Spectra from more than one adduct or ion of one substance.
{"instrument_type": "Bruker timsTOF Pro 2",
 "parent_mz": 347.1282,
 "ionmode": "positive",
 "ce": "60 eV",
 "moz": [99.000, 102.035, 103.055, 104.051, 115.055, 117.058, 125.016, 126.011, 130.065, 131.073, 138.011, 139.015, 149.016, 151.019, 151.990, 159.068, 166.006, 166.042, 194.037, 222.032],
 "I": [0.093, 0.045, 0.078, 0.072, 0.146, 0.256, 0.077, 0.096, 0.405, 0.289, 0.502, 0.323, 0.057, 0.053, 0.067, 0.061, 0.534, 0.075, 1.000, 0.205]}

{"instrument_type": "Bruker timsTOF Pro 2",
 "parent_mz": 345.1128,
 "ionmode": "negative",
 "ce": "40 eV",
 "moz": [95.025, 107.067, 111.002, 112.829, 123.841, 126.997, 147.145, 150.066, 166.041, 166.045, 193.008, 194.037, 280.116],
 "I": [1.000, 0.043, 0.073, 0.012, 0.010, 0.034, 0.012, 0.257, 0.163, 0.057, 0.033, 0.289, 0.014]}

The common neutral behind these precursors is 346.1209 from 347.1282 as [M+H]+; 346.1201 from 345.1128 as [M-H]-.
formula: C17H19ClN4O2
fragments: from the [M+H]+ precursor, 194.037 C10H9ClNO+; 166.006 C8H5ClNO+; 138.011 C7H5ClN+; 131.073 C9H9N+; 130.065 C9H8N+
smiles: N(C(=O)c1cc(N2CCCC2=O)ccc1Cl)c1cn(C)nc1CC
name: 2-chloro-N-(3-ethyl-1-methyl-1H-pyrazol-4-yl)-5-(2-oxopyrrolidin-1-yl)benzamide
